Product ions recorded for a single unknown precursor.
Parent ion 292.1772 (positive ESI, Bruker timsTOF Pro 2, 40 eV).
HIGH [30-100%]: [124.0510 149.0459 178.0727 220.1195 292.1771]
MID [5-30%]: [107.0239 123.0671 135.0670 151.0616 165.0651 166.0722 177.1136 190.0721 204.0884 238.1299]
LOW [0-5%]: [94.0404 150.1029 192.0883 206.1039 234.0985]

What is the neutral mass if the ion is [M+H]+? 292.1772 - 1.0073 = 291.1699 Da.
Against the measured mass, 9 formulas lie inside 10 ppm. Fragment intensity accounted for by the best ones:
C14H21N5O2 +1.4 ppm, 88%
C14H29NOS2 +3.0 ppm, 37%
C9H22ClN9 +4.3 ppm, 71%
Chosen: C14H21N5O2. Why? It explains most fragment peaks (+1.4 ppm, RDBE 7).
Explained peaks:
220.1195 C10H14N5O+, loss of C4H8O
190.0721 C8H8N5O+, loss of C6H14O
178.0727 C7H8N5O+, loss of C7H14O
166.0722 C6H8N5O+, loss of C8H14O
149.0459 C6H5N4O+, loss of C8H17NO
Substructures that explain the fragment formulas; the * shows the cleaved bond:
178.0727 *CN(*)c1nc2c(cnn2C)c(=O)[nH]1
166.0722 *N(*)c1nc2c(cnn2C)c(=O)[nH]1
149.0459 *c1nc2c(cnn2C)c(=O)[nH]1
These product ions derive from CCC1CN(c2nc3c(cnn3C)c(=O)[nH]2)C(CC)CO1, molecular formula C14H21N5O2.
